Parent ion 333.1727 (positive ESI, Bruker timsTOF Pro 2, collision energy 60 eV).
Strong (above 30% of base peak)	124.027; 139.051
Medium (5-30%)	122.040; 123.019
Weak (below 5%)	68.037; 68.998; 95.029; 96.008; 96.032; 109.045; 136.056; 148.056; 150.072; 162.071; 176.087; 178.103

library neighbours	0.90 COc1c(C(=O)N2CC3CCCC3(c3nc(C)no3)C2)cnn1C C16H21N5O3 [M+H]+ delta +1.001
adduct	[M+H]+
formula	C17H21FN4O2
diagnostic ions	109.045 = fluorobenzyl
groups	amide, methoxy, aniline nitrogen, benzene ring, piperidine, pyrazole, aryl fluoride
smiles	COc1c(C(=O)NC2CCCN(c3ccccc3F)C2)cnn1C
